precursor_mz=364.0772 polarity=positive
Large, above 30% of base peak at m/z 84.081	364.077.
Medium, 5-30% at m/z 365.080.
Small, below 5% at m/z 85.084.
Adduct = [M+H]+
Neutral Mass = 363.0695
Formula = C15H18BrN5O
Smiles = CN1CCCC1C(=O)NCc1nc(-c2ccc(Br)cc2)n[nH]1
Instrument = Bruker timsTOF Pro 2
Collision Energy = 20 eV
Ccs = 187.5
